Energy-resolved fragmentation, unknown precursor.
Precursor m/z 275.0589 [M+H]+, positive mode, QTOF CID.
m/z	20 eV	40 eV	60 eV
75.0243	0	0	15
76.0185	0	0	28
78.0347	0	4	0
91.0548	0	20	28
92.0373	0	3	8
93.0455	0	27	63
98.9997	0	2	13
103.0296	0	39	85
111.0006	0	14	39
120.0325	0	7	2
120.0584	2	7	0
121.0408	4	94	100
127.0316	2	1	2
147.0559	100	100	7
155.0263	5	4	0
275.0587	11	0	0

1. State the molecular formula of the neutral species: C14H11ClN2O2
2. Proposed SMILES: N#Cc1cccn(CCOc2ccc(Cl)cc2)c1=O
3. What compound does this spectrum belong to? 1-[2-(4-chlorophenoxy)ethyl]-2-oxo-1,2-dihydropyridine-3-carbonitrile
